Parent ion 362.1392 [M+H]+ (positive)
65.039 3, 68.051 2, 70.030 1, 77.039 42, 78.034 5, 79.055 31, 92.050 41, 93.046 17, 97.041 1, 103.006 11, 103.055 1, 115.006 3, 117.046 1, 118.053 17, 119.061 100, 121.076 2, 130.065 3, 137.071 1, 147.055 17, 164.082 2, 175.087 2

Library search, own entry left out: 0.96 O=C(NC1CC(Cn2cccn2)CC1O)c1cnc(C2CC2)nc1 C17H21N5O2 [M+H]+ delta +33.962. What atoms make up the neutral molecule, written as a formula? C17H20ClN5O2. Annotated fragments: 119.061 C7H7N2+; 92.050 C6H6N+; 77.039 C6H5+. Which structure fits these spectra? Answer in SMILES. C1(NC(=O)c2cnc(C3CC3)nc2)CC(Cn2cc(Cl)cn2)CC1O. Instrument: Bruker timsTOF Pro 2. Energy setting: 60 eV. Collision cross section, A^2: 192.7.
